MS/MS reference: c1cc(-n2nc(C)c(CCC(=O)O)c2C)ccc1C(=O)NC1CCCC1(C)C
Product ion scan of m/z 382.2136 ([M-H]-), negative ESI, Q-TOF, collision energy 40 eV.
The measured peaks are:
199.1245 100
281.1662 33
322.1949 30
338.2255 9
364.2065 7
382.2081 36
Ion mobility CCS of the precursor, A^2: 208.9
